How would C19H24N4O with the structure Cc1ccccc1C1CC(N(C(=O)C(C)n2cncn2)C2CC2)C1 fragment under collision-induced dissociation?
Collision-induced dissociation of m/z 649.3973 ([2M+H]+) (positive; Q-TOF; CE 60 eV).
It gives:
- (145.102, 100)
- (138.091, 25)
- (117.072, 24)
- (130.078, 12)
- (143.086, 12)
- (200.146, 11)
- (228.173, 10)
- (112.078, 9)
- (105.071, 8)
- (82.066, 8)
Collision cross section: 259.3
